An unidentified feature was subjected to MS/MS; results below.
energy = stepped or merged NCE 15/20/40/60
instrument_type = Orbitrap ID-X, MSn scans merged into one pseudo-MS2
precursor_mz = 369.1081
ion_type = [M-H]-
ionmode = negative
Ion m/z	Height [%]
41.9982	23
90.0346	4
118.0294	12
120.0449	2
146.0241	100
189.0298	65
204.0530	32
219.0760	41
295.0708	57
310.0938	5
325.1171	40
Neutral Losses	CO2 (carbon dioxide) to 325.1171
Formula	C19H18N2O6
Class	Organic acids and derivatives > Carboxylic acids and derivatives
Groups	carboxylic acid; amide; phenol; methoxy; benzene ring; indole
Name	(2R)-(((4,7-dimethoxy-1H-indol-2-yl)carbonyl)amino)(4-hydroxyphenyl)ethanoic acid
Smiles	COc1ccc(OC)c2[nH]c(C(=O)NC(C(=O)O)c3ccc(O)cc3)cc12
